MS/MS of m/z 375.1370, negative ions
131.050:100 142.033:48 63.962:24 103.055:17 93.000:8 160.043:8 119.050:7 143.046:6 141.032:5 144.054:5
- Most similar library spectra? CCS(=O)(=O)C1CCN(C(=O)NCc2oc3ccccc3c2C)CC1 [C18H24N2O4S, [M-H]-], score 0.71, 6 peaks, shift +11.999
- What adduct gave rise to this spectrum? [M-H]-
- Neutral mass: 376.1457
- Which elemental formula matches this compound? C19H24N2O4S
- Top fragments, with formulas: 160.043 C6H10NO2S-; 142.033 C6H8NOS-; 131.050 C9H7O-; 119.050 C8H7O-; 103.055 C8H7-; 93.000 C2H5O2S-; 63.962 O2S-
- Unsaturation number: 9
- Substructure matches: sulfone; urea; benzene ring; piperidine; furan
- Report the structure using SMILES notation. Cc1c(CNC(=O)N2CCCC3(CCS(=O)(=O)C3)C2)oc2ccccc12
- Instrument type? Bruker timsTOF Pro 2
- Collision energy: 60 eV
- Collision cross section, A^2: 189.6
